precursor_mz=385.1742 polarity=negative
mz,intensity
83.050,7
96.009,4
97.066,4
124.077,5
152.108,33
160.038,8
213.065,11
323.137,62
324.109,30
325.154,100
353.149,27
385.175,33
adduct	[M-H]-
neutral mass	386.1817
formula	C19H25F3N2O3
smiles	COC1(C(=O)NC2CCN(c3cccc(C(F)(F)F)c3)CC2)CCOCC1
instrument	Bruker timsTOF Pro 2
collision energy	40 eV
ccs	193.6
